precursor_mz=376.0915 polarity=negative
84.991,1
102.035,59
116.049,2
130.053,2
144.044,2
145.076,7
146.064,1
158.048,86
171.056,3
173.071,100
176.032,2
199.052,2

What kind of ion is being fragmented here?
[M-H]-
Which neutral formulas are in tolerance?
C18H14F3N3O3 (+0.1 ppm), C14H18F6NO2P (+2.2 ppm), C15H21ClFN3O3S (+3.1 ppm), C10H21F2N5O4S2 (-4.0 ppm), C14H18F2N3O5P (+9.4 ppm); 128 CHNOPSFCl formulas within 10 ppm
Deduce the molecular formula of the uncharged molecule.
C18H14F3N3O3
Annotated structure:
c1ccc2c(=O)n(C)nc(CC(=O)Nc3cccc(OC(F)(F)F)c3)c2c1
MS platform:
Bruker timsTOF Pro 2
CE:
40 eV
Collision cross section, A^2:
197.1
